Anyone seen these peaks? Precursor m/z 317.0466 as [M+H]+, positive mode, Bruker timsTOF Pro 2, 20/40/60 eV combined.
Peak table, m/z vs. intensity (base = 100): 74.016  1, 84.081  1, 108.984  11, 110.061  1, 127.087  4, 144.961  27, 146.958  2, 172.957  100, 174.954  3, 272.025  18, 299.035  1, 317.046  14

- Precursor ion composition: C13H15Cl2N2O3+
- Neutral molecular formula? C13H14Cl2N2O3
- Molecular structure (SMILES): NC(=O)C1(O)CCCN(C(=O)c2ccc(Cl)cc2Cl)C1
